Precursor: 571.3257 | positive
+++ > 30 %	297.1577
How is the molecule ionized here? [2M+Na]+. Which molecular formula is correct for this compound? C16H22N2O2. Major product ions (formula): 297.1577 C16H22N2NaO2+. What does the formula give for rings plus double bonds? 7. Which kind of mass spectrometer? Bruker timsTOF Pro 2. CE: 20/40/60 eV combined. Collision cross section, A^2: 247.9.
